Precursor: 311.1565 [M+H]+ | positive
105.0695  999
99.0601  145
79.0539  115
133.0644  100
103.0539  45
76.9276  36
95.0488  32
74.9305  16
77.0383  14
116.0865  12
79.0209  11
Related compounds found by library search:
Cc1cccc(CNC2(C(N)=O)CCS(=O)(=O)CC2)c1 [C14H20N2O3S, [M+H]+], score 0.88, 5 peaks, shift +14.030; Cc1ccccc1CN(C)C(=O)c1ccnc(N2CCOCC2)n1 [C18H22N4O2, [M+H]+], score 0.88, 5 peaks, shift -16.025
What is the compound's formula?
C16H20F2N2O2
What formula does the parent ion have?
C16H21F2N2O2+
Product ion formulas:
105.0695 C8H9+, 99.0601 C6H8F+, 79.0539 C6H7+
What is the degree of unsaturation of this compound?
7
Assigned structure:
O=C(NCc1ccc2c(c1)COC2)NC1CCC(F)(F)CC1
Which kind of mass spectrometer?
Orbitrap ID-X
Energy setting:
NCE 60%
